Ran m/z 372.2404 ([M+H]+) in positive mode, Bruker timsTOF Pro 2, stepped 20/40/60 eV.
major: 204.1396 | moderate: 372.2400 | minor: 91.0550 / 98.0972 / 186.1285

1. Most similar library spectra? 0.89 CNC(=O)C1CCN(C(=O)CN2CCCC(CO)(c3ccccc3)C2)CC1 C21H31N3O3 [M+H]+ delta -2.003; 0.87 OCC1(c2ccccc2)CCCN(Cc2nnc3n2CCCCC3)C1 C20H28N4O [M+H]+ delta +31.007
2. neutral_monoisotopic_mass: 371.2321
3. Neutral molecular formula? C20H29N5O2
4. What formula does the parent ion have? C20H30N5O2+
5. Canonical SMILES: OCC1(c2ccccc2)CCCN(Cc2nnnn2CC2CCOCC2)C1
6. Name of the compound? [1-({1-[(oxan-4-yl)methyl]-1H-1,2,3,4-tetrazol-5-yl}methyl)-3-phenylpiperidin-3-yl]methanol
